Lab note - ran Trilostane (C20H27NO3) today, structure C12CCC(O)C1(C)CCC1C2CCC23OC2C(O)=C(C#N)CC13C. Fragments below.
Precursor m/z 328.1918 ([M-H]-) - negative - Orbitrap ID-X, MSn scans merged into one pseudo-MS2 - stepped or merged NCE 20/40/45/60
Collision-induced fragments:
328.1903	100
92.0138	28
235.1696	18
233.1540	10
65.0030	10
282.1853	10
280.1697	6
177.1282	4
123.0813	4
310.1802	3
294.1489	2
